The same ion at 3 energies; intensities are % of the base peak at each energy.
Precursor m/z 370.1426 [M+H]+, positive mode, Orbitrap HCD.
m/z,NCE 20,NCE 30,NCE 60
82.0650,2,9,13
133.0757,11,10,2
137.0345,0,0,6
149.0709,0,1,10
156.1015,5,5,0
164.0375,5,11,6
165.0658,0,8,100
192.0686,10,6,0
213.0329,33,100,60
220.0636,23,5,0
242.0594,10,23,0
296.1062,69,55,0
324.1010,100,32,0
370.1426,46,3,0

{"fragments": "324.1010 C14H18N3O4S+; 296.1062 C13H18N3O3S+; 242.0594 C9H12N3O3S+; 220.0636 C8H14NO4S+; 213.0329 C8H9N2O3S+; 164.0375 C5H10NO3S+; 133.0757 C8H9N2+; 82.0650 C5H8N+", "formula": "C16H23N3O5S", "name": "ETHYL 1-({1-OXO-1H,2H,3H,4H,5H-PYRROLO[1,2-A][1,4]DIAZEPIN-8-YL}SULFONYL)PIPERIDINE-4-CARBOXYLATE", "smiles": "CCOC(=O)C1CCN(S(=O)(=O)c2cc3n(c2)CCCNC3=O)CC1"}
